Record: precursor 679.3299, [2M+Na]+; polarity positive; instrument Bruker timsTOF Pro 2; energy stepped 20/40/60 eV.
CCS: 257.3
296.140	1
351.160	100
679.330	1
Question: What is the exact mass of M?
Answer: 328.1699
Question: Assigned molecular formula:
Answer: C18H21FN4O
Question: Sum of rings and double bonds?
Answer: 10
